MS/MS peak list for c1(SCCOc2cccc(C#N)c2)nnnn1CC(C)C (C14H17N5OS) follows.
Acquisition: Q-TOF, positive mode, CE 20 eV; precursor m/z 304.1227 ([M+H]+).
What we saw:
Abundant | 129.0237 [C3H5N4S+]; 146.0608 [C9H8NO+]; 205.0437; 248.0607 [C10H10N5OS+]; 304.1237 [C14H18N5OS+]
Less abundant | 86.0067; 150.0017; 178.0334 [C9H8NOS+]
Low abundance | 118.0660 [C8H8N+]; 125.0832 [C5H9N4+]; 261.1062
CCS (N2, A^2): 175.2
